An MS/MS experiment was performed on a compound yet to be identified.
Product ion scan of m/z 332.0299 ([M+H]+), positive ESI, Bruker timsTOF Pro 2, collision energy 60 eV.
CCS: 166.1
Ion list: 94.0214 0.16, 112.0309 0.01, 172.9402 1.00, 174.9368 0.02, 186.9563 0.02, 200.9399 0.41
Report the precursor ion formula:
C13H16BrFNO3+
Write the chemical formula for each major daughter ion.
172.9402 C6H3BrF+; 94.0214 C6H3F+
Formula:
C13H15BrFNO3
Give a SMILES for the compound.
COC1CC(CO)N(C(=O)c2cc(F)cc(Br)c2)C1
